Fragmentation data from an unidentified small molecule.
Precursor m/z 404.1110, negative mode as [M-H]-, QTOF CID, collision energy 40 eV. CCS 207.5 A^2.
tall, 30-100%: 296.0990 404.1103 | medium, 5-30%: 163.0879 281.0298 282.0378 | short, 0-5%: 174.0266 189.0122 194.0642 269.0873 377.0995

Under [M-H]-, neutral M equals 404.1110 + 1.0073 = 405.1183 Da.
Accurate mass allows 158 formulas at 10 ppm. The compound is C19H23N3O3S2 (+0.5 ppm, 10 rings plus double bonds).
Fragment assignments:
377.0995 C18H21N2O3S2-, loss of hydrogen cyanide (CHN)
296.0990 C17H16N2OS-, loss of C2H6NO2S
282.0378 C11H12N3O2S2-, loss of C8H10O
Bond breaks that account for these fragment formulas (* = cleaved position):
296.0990 *c1ccc(-c2csc(NC(=O)C3CC4CCC3C4)n2)cc1
282.0378 *Nc1nc(-c2ccc(S(=O)(=O)N(C)C)cc2)cs1
Solution: N-{4-[4-(dimethylsulfamoyl)phenyl]-1,3-thiazol-2-yl}bicyclo[2.2.1]heptane-2-carboxamide (C19H23N3O3S2), SMILES CN(C)S(=O)(=O)c1ccc(-c2csc(NC(=O)C3CC4CCC3C4)n2)cc1.
